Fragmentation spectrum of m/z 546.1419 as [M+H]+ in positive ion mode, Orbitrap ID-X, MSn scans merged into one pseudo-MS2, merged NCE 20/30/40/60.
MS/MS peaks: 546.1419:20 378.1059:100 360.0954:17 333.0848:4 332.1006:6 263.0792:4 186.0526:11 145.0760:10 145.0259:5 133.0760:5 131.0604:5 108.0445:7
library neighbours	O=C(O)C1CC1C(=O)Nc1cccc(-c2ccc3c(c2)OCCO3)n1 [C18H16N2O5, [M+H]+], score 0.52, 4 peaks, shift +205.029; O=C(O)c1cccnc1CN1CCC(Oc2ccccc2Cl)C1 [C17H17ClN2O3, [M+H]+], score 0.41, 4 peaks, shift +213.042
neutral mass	545.1345
formula	C25H22F3N5O4S
fragments	360.0954 C18H13F3N3O2+, 332.1006 C17H13F3N3O+, 263.0792 C14H10F3N2+, 145.0259 C7H4F3+
class	Organoheterocyclic compounds > Pyridines and derivatives > Pyrazolylpyridines
smiles	Cc1c(-c2ccnn2C)cc(C(=O)NCc2ccc(S(C)(=O)=O)cn2)c(=O)n1-c1cccc(C(F)(F)F)c1
